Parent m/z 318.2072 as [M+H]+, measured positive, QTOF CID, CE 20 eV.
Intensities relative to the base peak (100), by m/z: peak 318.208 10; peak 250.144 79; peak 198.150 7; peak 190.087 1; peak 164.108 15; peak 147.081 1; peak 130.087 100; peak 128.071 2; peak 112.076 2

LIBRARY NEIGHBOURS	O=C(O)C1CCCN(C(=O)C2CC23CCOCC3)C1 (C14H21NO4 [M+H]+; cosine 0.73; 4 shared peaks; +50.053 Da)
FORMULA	C19H27NO3
FRAGMENTS	250.144 C14H20NO3+; 198.150 C11H20NO2+; 164.108 C10H14NO+; 130.087 C6H12NO2+
SMILES	CCC(OC1CCCC1)C(=O)N1CCOc2ccc(C)cc2C1
